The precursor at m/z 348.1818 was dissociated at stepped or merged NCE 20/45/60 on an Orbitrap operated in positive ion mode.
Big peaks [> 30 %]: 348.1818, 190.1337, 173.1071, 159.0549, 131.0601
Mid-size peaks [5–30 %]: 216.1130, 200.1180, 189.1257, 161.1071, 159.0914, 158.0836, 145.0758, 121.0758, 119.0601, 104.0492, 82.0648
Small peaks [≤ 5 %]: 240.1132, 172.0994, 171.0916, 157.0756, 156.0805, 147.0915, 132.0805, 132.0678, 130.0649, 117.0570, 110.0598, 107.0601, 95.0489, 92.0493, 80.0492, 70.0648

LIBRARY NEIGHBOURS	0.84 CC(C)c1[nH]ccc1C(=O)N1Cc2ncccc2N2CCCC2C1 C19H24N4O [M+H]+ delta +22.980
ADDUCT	[M+H]+
CANDIDATE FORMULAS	C12H22F5N5O (+0.2 ppm), C20H21N5O (-0.2 ppm), C12H25N7O3S (+1.6 ppm); 20 CHNOPSFCl formulas within 5 ppm
FORMULA	C20H21N5O
FRAGMENTS	190.1337 C11H16N3+; 189.1257 C11H15N3+; 173.1071 C11H13N2+; 161.1071 C10H13N2+; 159.0914 C10H11N2+; 159.0549 C9H7N2O+; 131.0601 C8H7N2+; 82.0648 C5H8N+
SMILES	O=C(Cc1[nH]nc2ccccc12)N1Cc2ncccc2N2CCCC2C1
